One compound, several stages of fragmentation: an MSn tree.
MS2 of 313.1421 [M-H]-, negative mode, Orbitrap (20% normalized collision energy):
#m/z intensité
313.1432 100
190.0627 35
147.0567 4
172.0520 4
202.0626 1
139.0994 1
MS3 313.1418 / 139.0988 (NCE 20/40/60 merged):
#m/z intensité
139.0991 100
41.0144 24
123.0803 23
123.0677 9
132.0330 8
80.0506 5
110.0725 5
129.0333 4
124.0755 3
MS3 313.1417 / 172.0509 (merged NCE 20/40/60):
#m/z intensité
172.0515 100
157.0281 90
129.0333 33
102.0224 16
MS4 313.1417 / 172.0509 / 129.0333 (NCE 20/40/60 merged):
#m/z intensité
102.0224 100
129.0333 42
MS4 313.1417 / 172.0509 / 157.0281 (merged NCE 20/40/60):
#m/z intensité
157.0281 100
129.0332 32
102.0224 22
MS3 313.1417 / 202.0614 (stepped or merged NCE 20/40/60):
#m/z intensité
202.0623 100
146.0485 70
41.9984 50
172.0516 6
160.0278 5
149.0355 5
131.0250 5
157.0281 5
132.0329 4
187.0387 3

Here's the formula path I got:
C15H17N6O2-, minus C9H6N2O2 gives C6H11N4-
C15H17N6O2-, minus C6H11N3O gives C9H6N3O-, minus C2H3O gives C7H3N3-
C15H17N6O2-, minus C6H11N3O gives C9H6N3O-, minus CH3 gives C8H3N3O-
C15H17N6O2-, minus C5H9N3 gives C10H8N3O2-
Provide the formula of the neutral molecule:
C15H18N6O2
Please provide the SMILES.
CC(C)c1n[nH]c(CNC(=O)c2ccc3[nH]c(=O)n(C)c3c2)n1
